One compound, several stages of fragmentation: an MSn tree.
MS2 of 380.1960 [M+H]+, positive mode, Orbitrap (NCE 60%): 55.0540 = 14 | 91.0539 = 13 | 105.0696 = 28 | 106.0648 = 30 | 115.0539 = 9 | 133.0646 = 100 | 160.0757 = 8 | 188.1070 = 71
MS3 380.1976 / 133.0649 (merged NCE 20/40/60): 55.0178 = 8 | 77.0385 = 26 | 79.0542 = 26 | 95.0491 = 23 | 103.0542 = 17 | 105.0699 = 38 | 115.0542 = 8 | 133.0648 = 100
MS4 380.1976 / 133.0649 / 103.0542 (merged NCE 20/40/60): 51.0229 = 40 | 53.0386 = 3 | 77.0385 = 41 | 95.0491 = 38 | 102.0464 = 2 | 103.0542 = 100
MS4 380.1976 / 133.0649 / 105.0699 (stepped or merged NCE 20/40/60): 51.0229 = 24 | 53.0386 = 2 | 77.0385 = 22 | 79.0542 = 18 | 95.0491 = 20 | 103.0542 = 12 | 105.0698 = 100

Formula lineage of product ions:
C22H26N3O3+, minus C13H17N3O2 gives C9H9O+, minus CH2O gives C8H7+
C22H26N3O3+, minus C13H17N3O2 gives C9H9O+, minus CO gives C8H9+
Question: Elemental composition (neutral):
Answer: C22H25N3O3
Question: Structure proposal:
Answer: O=C(NCc1cccc(NC(=O)C2CCC2)c1)NC1c2ccccc2CC1O
